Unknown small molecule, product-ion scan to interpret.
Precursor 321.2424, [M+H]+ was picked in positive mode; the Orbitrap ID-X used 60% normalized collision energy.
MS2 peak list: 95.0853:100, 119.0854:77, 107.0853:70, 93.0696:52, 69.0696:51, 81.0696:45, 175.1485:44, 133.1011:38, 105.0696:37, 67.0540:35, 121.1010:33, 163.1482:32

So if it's [M+H]+, the molecule itself is 321.2424 - 1.0073 = 320.2351 Da.
Candidates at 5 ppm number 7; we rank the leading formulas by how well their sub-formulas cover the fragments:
C20H32O3 -0.1 ppm, 100%
C18H34F2S +0.6 ppm, 38%
C13H32N6OS -2.2 ppm, 38%
On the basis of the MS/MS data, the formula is C20H32O3 (-0.1 ppm; 5 rings and double bonds).
Candidate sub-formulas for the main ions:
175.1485 C13H19+, loss of C7H14O3
133.1011 C10H13+, loss of C10H20O3
119.0854 C9H11+, loss of C11H22O3
107.0853 C8H11+, loss of C12H22O3
105.0696 C8H9+, loss of C12H24O3
95.0853 C7H11+, loss of C13H22O3
93.0696 C7H9+, loss of C13H24O3
81.0696 C6H9+, loss of C14H24O3
69.0696 C5H9+, loss of C15H24O3; prenyl cation
Record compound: Grindelic acid [C20H32O3] CC1=CCC2C(C)(C)CCCC2(C)C12CCC(C)(CC(=O)O)O2
Natural-product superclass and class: Terpenoids > Diterpenoids
